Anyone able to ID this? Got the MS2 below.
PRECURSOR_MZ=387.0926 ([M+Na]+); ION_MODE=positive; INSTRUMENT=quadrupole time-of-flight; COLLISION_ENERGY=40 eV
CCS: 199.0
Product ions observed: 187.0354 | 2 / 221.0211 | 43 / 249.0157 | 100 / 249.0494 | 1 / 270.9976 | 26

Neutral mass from [M+Na]+: 387.0926 - 22.9892 = 364.1034 Da.
formula_candidates=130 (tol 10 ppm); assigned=C16H20N4O2S2; error=+1.7 ppm; rdbe=9
My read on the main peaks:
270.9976 C11H8N2NaOS2+, loss of C5H12N2O
249.0157 C11H9N2OS2+, loss of C5H11N2NaO
221.0211 C10H9N2S2+, loss of C6H11N2NaO2
Structural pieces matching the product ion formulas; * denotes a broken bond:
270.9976 *C(=O)CSc1ncnc2sc3c(c12)CCC3
249.0157 *C(=O)CSc1ncnc2sc3c(c12)CCC3
221.0211 *CSc1ncnc2sc3c(c12)CCC3
Formula C16H20N4O2S2 - structure CC(C)(C)NC(=O)NC(=O)CSc1ncnc2sc3c(c12)CCC3.
